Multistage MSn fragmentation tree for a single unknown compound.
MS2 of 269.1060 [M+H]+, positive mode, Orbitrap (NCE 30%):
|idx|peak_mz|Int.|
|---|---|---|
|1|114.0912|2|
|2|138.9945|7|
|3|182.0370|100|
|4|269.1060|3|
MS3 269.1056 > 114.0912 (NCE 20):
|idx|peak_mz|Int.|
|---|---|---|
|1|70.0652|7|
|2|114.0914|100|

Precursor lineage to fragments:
C13H18ClN2O2+ -(C7H6ClNO)-> C6H12NO+
- Which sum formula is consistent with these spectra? C13H17ClN2O2
- Which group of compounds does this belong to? Benzenoids > Benzene and substituted derivatives > Benzoic acids and derivatives
- Enter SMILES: O=C(NCCN1CCOCC1)c1ccc(Cl)cc1
- Which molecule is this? moclobemide
